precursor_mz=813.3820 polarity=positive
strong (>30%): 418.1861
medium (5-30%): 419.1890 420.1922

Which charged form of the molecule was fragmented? [2M+Na]+
Which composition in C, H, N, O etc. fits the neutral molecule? C21H25N5O3
MS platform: Bruker timsTOF Pro 2
Which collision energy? 40 eV
CCS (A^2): 269.2
